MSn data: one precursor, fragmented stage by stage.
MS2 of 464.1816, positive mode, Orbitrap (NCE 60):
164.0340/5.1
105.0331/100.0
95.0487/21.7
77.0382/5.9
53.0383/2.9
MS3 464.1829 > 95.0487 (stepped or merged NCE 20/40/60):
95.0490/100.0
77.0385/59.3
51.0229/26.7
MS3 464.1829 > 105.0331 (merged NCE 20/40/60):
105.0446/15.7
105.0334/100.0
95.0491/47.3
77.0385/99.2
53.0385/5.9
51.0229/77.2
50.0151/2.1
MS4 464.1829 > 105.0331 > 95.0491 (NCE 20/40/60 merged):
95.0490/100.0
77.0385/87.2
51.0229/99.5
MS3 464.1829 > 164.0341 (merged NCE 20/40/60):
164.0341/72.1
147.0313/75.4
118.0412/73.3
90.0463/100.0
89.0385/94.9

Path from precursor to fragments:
C25H26N3O6+ -(C18H21N3O5)-> C7H5O+
C25H26N3O6+ -(C17H20N2O3)-> C8H6NO3+
1. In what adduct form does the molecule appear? [M+H]+
2. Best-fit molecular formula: C25H25N3O6
3. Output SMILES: O=[N+]([O-])c1cc(C(=O)Nc2cc(OCC)c(NC(=O)c3ccccc3)cc2OCC)ccc1C
